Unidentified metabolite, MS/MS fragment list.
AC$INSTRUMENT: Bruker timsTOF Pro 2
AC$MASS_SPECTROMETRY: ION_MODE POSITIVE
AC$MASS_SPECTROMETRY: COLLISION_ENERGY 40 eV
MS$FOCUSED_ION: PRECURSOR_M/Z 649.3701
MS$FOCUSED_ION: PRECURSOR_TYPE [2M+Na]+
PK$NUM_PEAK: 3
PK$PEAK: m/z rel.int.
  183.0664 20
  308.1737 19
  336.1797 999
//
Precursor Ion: C34H46N10NaO2+
Fragments: 336.1797 C17H23N5NaO+
Formula: C17H23N5O
Smiles: CN(Cc1nnn(CC2CCCCC2)n1)C(=O)c1ccccc1
